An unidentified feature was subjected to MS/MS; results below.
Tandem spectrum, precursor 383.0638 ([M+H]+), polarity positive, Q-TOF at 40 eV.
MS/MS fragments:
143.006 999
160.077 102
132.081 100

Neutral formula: C17H16ClFN2O3S
Resolved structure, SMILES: O=C1Cc2ccccc2N1CCNS(=O)(=O)Cc1cc(Cl)ccc1F
